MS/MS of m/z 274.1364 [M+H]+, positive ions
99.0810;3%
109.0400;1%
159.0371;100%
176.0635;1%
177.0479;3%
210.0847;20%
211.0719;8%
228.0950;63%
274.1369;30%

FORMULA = C12H17F2N3O2
GROUPS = amide, pyrazole
SMILES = FC(F)n1nc(C(=O)NC2CC(OCC)C2)cc1C
INSTRUMENT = Bruker timsTOF Pro 2
COLLISION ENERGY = 20 eV
CCS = 159.9
